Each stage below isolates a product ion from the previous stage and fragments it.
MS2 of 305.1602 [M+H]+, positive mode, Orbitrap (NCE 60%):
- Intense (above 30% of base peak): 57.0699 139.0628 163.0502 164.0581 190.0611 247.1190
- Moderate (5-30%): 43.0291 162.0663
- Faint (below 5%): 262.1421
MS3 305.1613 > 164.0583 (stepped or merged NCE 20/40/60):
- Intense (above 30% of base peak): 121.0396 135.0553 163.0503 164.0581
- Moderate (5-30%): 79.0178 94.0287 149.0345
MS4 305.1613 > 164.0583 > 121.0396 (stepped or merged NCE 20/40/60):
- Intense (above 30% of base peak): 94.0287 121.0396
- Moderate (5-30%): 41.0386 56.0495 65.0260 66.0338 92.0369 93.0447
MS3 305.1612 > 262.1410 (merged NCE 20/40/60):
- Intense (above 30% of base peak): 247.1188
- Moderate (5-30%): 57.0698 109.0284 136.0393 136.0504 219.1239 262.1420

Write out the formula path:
C15H21N4O3+ -(C2H3O)-> C13H18N4O2+
FORMULA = C15H20N4O3
SMILES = COc1ccc(OC)c(Nc2nc(=O)c(C(C)(C)C)n[nH]2)c1
